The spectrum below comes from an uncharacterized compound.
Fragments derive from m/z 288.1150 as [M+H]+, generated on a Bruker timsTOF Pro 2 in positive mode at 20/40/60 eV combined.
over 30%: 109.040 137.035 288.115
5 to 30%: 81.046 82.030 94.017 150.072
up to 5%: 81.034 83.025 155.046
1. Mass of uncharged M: 287.1070
2. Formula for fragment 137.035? C6H5N2O2+
3. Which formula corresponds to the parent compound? C15H14FN3O2
4. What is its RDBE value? 10
5. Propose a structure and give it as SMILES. COc1ccc(C(=O)N2CCCc3cc(F)ccc32)nn1
